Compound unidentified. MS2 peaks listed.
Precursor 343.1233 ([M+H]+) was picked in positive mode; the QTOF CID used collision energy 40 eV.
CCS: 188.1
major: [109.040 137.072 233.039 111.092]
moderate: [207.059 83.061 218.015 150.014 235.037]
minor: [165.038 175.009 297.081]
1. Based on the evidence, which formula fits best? C17H18N4O2S
2. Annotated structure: CCn1nc(C)cc1C(=O)Nc1nc(-c2ccc(OC)cc2)cs1
